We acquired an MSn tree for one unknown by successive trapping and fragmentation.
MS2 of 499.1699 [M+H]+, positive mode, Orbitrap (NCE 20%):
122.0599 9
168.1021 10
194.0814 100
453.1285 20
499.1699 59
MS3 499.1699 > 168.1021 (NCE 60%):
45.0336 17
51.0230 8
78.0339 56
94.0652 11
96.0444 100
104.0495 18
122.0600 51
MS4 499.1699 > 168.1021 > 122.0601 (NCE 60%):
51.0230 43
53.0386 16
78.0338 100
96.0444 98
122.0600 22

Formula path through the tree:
C24H22F3N6O3+ -(C15H8F3N5O)-> C9H14NO2+ -(C2H6O)-> C7H8NO+
Formula	C24H21F3N6O3
Smiles	CCOCCn1cc(C(=O)Nc2ccc(-n3nc(-c4cccnc4)cc3C(F)(F)F)cn2)ccc1=O
